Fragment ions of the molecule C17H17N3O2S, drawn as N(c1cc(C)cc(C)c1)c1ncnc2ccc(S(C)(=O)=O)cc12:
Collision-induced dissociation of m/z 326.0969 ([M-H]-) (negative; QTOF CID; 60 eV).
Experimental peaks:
INTENSE	246.103 [C16H12N3-]
MODERATE	219.093 [C15H11N2-]	231.080	244.088	245.095	262.098
FAINT	142.041 [C8H4N3-]
CCS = 184.1
